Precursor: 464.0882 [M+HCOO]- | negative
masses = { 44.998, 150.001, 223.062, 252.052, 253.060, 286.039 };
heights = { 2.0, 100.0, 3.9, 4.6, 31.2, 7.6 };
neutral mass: 419.0900
candidate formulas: C17H17N5O6S (+0.1 ppm), C17H20ClF6NS (-2.2 ppm), C11H20Cl2FN7O5 (+3.1 ppm), C12H17F4N5O5S (+3.2 ppm); 117 CHNOPSFCl formulas within 5 ppm
formula: C17H17N5O6S
smiles: O=[N+]([O-])c1ccc(CSc2ncnc3c2ncn3C2OC(CO)C(O)C2O)cc1
instrument: Orbitrap ID-X
collision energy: NCE 60%
